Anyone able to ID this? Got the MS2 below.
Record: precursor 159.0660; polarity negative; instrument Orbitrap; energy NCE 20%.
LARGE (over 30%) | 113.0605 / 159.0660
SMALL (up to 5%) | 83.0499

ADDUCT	[M-H]-
FORMULA	C7H12O4
SMILES	OC(C(=O)O)C1CCOCC1
